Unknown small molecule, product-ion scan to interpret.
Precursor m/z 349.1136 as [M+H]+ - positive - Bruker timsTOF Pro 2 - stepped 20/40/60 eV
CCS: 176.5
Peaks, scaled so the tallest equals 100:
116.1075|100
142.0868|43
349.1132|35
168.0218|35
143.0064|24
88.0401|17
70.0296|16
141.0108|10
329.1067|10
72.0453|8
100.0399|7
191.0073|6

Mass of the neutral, [M+H]+ basis: 349.1136 - 1.0073 = 348.1063 Da
Formula: C15H19ClF2N2O3, +3.2 ppm, RDBE 6 (one of 101 candidates at 10 ppm).
Consistent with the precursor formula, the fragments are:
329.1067 C15H19ClFN2O3+, loss of hydrogen fluoride (FH)
142.0868 C7H12NO2+, loss of C8H8ClF2NO
116.1075 C6H14NO+, loss of C9H6ClF2NO2
100.0399 C4H6NO2+, loss of C11H14ClF2NO
88.0401 C3H6NO2+, loss of C12H14ClF2NO
72.0453 C3H6NO+, loss of C12H14ClF2NO2
70.0296 C3H4NO+, loss of C12H16ClF2NO2
Annotation: CCC1COCCN1C(=O)NCc1cc(Cl)ccc1OC(F)F, C15H19ClF2N2O3
